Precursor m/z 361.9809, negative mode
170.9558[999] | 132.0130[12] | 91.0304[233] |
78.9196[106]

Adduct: [M-H]-
Formula: C11H14BrN3O4S
Precursor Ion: C11H13BrN3O4S-
Diagnostic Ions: 78.9196 = bromide
Smiles: COC1CS(=O)(=O)CC1NC(=O)Nc1ccncc1Br
Instrument: Bruker timsTOF Pro 2
Collision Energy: 40 eV
Ccs: 168.4
